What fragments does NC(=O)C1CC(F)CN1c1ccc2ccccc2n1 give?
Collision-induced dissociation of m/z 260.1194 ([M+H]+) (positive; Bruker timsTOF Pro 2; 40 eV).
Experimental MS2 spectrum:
+++ [30-100%]	128.050 [C9H6N+] / 195.092 [C13H11N2+] / 215.098 [C13H12FN2+]
++ [5-30%]	168.081 [C12H10N+]
+ [0-5%]	167.073 [C12H9N+]
